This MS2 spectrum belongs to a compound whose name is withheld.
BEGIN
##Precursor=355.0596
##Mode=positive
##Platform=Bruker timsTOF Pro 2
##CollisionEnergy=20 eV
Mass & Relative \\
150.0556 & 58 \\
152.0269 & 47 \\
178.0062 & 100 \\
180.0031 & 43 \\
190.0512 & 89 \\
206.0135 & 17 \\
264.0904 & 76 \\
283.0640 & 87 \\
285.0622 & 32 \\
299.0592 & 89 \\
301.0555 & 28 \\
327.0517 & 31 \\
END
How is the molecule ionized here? [M+H]+
Anyone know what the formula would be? C17H11ClN4O3
Functional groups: lactone, amide, benzene ring, aryl chloride
Can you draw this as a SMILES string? O=C(Nc1ccc2c(c1)C(=O)OC2)c1cn(-c2cccc(Cl)c2)nn1
Name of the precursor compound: 1-(3-chlorophenyl)-N-(3-oxo-1,3-dihydro-2-benzofuran-5-yl)-1H-1,2,3-triazole-4-carboxamide
